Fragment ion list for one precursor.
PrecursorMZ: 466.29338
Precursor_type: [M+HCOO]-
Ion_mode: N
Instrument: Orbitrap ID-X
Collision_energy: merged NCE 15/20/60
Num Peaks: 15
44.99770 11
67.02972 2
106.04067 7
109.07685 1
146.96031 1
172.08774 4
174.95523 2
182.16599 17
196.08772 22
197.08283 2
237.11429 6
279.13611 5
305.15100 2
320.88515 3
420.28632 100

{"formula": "C24H35N7", "smiles": "CCN(CC)CCCC(C)Nc1nc(C)cc(Nc2ccc3nc(C)cc(N)c3c2)n1"}
